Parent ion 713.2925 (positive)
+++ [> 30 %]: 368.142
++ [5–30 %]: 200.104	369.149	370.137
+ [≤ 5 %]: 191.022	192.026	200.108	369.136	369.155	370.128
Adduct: [2M+Na]+
Formula: C18H23N3O2S
Fragments: 200.104 C11H15NNaO+
Smiles: Cc1csc(C(C)NC(=O)N(Cc2ccc(O)cc2)CC2CC2)n1
Name: 1-(cyclopropylmethyl)-1-[(4-hydroxyphenyl)methyl]-3-[1-(4-methyl-1,3-thiazol-2-yl)ethyl]urea
Instrument: Bruker timsTOF Pro 2
Collision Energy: 60 eV
Ccs: 263.0
